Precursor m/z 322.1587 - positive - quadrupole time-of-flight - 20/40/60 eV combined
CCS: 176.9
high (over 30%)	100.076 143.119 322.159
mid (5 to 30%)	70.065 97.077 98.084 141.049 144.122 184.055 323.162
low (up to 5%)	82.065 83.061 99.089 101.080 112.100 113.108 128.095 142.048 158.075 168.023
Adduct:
[M+H]+
Give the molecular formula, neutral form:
C16H23N3O2S
Predicted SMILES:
O=C(CN1CCN(CCO)CC1)N1CCSc2ccccc21
